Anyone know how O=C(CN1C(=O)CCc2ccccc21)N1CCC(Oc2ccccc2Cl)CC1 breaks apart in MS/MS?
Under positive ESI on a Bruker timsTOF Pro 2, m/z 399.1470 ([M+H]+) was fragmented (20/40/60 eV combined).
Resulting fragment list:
intense [over 30%]: 132.082 [C9H10N+], 188.072 [C11H10NO2+], 160.077 [C10H10NO+]. moderate [5 to 30%]: 212.085 [C11H15ClNO+], 117.058 [C8H7N+]. faint [up to 5%]: 115.055 [C9H7+], 84.082 [C5H10N+].
